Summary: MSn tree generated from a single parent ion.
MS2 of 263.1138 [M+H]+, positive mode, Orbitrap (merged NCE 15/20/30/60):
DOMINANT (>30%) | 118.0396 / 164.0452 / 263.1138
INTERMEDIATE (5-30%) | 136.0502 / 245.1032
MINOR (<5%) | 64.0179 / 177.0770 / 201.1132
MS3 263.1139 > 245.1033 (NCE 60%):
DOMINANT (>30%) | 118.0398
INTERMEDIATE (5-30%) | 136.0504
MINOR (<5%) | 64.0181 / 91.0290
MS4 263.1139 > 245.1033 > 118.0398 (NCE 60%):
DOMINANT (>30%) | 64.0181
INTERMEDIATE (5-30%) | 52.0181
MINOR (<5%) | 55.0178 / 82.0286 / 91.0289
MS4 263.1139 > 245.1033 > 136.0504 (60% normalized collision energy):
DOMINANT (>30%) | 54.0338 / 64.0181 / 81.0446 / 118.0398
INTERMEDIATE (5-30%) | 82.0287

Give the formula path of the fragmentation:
C12H15N4O3+ -(H2O)-> C12H13N4O2+ -(C6H9NO2)-> C6H4N3+
Q: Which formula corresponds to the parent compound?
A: C12H14N4O3
Q: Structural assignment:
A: CN(CCCC(=O)O)C(=O)c1ncnc2[nH]ccc12
